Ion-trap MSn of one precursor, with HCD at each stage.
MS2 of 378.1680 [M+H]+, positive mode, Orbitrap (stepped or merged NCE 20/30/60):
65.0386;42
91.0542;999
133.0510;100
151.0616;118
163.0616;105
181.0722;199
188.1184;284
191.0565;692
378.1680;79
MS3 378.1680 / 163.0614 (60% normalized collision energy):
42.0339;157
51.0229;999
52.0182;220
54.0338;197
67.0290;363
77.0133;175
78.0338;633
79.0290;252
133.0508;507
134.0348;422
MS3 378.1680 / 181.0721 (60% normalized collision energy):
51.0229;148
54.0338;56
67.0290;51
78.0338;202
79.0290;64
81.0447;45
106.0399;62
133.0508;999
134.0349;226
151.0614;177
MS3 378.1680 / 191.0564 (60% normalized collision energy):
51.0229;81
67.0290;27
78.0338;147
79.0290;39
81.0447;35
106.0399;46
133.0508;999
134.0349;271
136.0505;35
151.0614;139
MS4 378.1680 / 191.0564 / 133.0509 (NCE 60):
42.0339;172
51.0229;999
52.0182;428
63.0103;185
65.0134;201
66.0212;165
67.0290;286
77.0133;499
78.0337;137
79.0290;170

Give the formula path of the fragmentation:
C19H20N7O2+, minus C12H13N3O gives C7H7N4O+
C19H20N7O2+, minus C11H13N3 gives C8H7N4O2+, minus C2H2O2 gives C6H5N4+
1. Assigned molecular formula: C19H19N7O2
2. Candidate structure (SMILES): Cc1cc(NC(=O)Cn2cnc3c(cnn3C)c2=O)n(Cc2ccccc2)n1
